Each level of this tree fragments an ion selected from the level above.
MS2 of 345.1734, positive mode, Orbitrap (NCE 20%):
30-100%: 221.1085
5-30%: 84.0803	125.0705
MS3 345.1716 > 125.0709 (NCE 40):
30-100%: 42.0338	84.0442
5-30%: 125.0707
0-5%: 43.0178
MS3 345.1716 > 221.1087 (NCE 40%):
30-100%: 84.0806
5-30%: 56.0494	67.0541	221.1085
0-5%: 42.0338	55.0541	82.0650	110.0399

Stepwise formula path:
C18H22FN4O2+ -(C12H13FN2O)-> C6H9N2O+
C18H22FN4O2+ -(C6H8N2O)-> C12H14FN2O+
Adduct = [M+H]+
Formula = C18H21FN4O2
Smiles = Cc1cc(OC2CCCN(C(=O)Nc3ccc(F)cc3)C2)nc(C)n1
